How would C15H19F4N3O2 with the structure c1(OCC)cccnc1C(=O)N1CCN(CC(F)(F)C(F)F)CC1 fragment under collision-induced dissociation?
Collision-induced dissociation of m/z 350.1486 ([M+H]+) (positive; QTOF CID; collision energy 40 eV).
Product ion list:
strong (>30%): 122.061
medium (5-30%): 78.035 94.066 104.050 150.056 [C8H8NO2+]
weak (<5%): 132.045 193.098 [C10H13N2O2+]
